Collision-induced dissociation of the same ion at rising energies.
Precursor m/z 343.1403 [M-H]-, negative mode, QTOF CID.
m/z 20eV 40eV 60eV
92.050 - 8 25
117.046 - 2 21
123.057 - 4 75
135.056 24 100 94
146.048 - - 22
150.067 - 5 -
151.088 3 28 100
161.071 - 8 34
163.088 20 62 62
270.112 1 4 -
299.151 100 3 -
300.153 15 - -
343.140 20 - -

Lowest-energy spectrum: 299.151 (C16H19N4O2-) on top. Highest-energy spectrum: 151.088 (C8H11N2O-) on top.
FORMULA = C17H20N4O4
NAME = 6-{[(5,6-diethyl-3-oxo-2,3-dihydropyridazin-4-yl)methyl]carbamoyl}-2-methylpyridine-3-carboxylic acid
SMILES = c1(C(=O)O)ccc(C(=O)NCc2c(CC)c(CC)n[nH]c2=O)nc1C
